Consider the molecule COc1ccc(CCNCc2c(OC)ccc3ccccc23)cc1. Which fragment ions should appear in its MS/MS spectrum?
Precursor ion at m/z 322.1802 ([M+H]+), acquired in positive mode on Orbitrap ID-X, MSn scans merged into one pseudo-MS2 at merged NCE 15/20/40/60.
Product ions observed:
strong (>30%): 115.054 141.070 171.080
medium (5-30%): 89.038 128.062
weak (<5%): 63.023 65.038 91.054 102.046 143.085
